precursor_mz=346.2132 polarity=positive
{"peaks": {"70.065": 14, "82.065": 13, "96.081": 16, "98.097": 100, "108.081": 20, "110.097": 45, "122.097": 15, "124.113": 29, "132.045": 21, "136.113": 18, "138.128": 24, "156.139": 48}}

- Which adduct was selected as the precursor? [M+H]+
- Chemical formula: C19H27N3O3
- Structure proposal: C1CC(CN(C)C(=O)COc2ccccc2C#N)CCN1CC(C)O
- Instrument: Bruker timsTOF Pro 2
- Collision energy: 60 eV
- CCS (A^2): 180.3
